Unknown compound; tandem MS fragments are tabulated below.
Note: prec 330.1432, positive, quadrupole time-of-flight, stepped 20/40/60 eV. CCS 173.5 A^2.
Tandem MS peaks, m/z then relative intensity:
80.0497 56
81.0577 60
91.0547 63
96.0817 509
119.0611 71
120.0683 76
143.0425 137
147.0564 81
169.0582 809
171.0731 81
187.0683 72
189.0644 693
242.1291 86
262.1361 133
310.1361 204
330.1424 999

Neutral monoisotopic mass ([M+H]+): 330.1432 - 1.0073 = 329.1359 Da
Tolerance 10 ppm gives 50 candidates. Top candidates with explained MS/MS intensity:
C16H22F2NO2P +0.9 ppm, 95%
C10H24FN5O2S2 +1.1 ppm, 91%
C15H18F3N3O2 +2.5 ppm, 95%
Parsimony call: C15H18F3N3O2 (+2.5 ppm, RDBE 7) beats C16H22F2NO2P, which covers the fragments equally but needs more heteroatom kinds.
Product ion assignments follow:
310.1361 C15H18F2N3O2+, loss of hydrogen fluoride (FH)
242.1291 C14H16N3O+, loss of CH3F3O
189.0644 C8H8F3N2+, loss of C7H11NO2
171.0731 C8H9F2N2+, loss of C7H10FNO2
96.0817 C6H10N+, loss of C9H9F3N2O2
Putative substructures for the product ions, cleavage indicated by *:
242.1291 *c1n[nH]c2c1CC(C(=O)N1CC(*)(C3CC3)C1)CC2
189.0644 *C1CCc2[nH]nc(C(F)(F)F)c2C1
96.0817 *N1CC(*)(C2CC2)C1
Correct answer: O=C(C1CCc2[nH]nc(C(F)(F)F)c2C1)N1CC(O)(C2CC2)C1 with formula C15H18F3N3O2
